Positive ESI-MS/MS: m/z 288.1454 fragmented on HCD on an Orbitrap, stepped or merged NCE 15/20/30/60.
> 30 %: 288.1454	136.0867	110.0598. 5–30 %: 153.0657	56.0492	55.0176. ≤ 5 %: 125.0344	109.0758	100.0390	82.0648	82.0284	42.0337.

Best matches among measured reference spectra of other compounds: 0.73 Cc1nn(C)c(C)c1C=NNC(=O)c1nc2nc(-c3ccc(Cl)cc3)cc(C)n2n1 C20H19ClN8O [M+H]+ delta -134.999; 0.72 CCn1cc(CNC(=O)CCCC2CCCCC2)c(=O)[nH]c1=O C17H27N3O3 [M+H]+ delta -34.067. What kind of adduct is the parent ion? [M+H]+. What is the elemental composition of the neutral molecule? C14H17N5O2. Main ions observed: 153.0657 C7H9N2O2+, 136.0867 C7H10N3+. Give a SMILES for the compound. CCn1cc(CNc2ncnc3c2CCC3)c(=O)[nH]c1=O. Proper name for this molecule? 5-[({5H,6H,7H-cyclopenta[d]pyrimidin-4-yl}amino)methyl]-1-ethyl-1,2,3,4-tetrahydropyrimidine-2,4-dione.
